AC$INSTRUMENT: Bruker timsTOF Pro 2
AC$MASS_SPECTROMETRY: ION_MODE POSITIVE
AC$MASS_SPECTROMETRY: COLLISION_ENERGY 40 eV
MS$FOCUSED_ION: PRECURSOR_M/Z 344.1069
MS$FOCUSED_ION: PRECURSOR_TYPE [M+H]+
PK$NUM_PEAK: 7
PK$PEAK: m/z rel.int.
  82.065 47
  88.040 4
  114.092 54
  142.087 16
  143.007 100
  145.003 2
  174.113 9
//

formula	C16H19ClFNO4
name	methyl 1-[2-(2-chloro-6-fluorophenyl)acetyl]-4-methoxypiperidine-2-carboxylate
smiles	COC(=O)C1CC(OC)CCN1C(=O)Cc1c(F)cccc1Cl
